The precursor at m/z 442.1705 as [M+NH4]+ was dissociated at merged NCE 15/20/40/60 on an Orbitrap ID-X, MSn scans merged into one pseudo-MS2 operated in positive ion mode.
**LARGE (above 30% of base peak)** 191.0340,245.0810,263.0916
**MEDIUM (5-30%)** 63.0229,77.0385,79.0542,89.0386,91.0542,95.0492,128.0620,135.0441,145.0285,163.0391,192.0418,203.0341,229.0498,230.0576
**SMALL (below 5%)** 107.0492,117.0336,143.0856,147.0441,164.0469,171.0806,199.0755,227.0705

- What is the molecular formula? C20H24O10
- Substructures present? phenol; alcohol; glycoside; benzene ring
- Identify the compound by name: Isorutarin
- Please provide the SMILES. CC(C)(OC1OC(CO)C(O)C(O)C1O)C1Cc2cc3ccc(=O)oc3c(O)c2O1
- Genus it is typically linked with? Ruta
